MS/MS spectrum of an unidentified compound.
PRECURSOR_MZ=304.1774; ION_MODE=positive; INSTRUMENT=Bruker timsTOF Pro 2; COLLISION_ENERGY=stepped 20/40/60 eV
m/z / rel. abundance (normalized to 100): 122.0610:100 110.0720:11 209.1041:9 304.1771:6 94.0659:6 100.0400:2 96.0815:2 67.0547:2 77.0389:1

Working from [M+H]+: M = 304.1774 - 1.0073 = 303.1701 Da.
Of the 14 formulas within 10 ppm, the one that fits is C15H21N5O2 (+2.0 ppm, RDBE 8).
Product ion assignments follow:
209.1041 C9H13N4O2+, loss of C6H9N
122.0610 C7H8NO+, loss of C8H14N4O
110.0720 C5H8N3+, loss of C10H14N2O2
94.0659 C6H8N+, loss of C9H14N4O2
It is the C15H21N5O2 compound drawn as COC1CC(c2nc(C)n[nH]2)N(C(=O)c2ccc(C)n2C)C1.
